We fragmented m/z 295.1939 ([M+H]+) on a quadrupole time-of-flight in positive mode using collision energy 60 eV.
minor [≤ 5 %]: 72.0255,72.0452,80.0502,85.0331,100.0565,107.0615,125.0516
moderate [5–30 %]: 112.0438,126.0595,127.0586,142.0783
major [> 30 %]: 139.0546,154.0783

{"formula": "C15H23FN4O", "smiles": "C1(NC(=O)CCNc2ncnc(CC)c2F)CCCCC1"}
